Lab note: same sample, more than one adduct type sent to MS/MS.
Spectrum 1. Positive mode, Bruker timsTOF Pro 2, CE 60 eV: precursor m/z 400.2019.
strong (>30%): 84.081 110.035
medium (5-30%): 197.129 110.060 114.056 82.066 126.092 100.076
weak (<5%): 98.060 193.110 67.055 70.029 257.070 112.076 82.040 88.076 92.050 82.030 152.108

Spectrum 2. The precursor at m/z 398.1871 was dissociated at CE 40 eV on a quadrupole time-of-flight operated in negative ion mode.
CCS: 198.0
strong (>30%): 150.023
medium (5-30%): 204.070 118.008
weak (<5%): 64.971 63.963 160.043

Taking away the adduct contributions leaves 399.1946 from 400.2019 as [M+H]+; 399.1944 from 398.1871 as [M-H]-.
1. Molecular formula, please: C17H29N5O4S
2. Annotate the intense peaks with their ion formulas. from the [M-H]- precursor, 204.070 C8H14NO3S-; 150.023 C4H8NO3S-; 64.971 HO2S-
3. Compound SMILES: CC(C)(C)n1cc(NC(=O)N2CCCC(S(=O)(=O)N3CCOCC3)C2)cn1
4. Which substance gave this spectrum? N-(1-tert-butyl-1H-pyrazol-4-yl)-3-(morpholine-4-sulfonyl)piperidine-1-carboxamide
